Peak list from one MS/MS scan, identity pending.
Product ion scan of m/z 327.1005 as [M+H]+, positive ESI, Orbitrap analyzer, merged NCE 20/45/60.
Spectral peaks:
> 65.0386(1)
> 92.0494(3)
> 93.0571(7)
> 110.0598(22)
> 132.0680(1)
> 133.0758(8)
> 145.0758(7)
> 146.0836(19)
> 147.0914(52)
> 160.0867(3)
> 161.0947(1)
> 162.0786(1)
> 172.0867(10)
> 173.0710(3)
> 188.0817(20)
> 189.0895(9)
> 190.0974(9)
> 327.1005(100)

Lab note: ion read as [M+H]+, so M = 327.1005 - 1.0073 = 326.0932 Da.
Accurate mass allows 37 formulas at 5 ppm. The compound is C17H15ClN4O (-0.7 ppm, 12 rings plus double bonds).
Here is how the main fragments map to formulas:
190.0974 C10H12N3O+, loss of C7H4ClN
188.0817 C10H10N3O+, loss of C7H6ClN
172.0867 C10H10N3+, loss of C7H6ClNO
147.0914 C9H11N2+, loss of C8H5ClN2O
146.0836 C9H10N2+, loss of C8H6ClN2O
145.0758 C9H9N2+, loss of C8H7ClN2O
133.0758 C8H9N2+, loss of C9H7ClN2O
Cleavage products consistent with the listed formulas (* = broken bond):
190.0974 *NC(=O)c1c(C)nc2ccc(C)cn12
188.0817 *NC(=O)c1c(C)nc2ccc(C)cn12
147.0914 *c1c(C)nc2ccc(C)cn12
146.0836 *c1c(C)nc2ccc(C)cn12
Correct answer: Cc1ccc2nc(C)c(C(=O)NN=Cc3cccc(Cl)c3)n2c1 with formula C17H15ClN4O
